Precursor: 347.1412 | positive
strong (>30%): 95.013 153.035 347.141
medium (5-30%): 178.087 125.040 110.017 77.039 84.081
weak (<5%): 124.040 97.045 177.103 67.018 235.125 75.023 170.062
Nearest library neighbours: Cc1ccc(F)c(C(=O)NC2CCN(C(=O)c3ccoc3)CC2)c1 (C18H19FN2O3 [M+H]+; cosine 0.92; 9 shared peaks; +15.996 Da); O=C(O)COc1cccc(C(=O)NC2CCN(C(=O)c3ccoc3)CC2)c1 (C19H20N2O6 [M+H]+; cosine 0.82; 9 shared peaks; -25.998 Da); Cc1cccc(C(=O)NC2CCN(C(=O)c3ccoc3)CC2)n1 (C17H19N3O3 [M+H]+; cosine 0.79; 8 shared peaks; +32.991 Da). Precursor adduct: [M+H]+. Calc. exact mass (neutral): 346.1329. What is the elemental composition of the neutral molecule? C18H19FN2O4. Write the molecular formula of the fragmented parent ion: C18H20FN2O4+. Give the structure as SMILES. COc1cccc(C(=O)NC2CCN(C(=O)c3ccoc3)CC2)c1F. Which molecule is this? 2-fluoro-N-[1-(furan-3-carbonyl)piperidin-4-yl]-3-methoxybenzamide. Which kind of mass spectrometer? Bruker timsTOF Pro 2. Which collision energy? stepped 20/40/60 eV. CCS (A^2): 181.8.
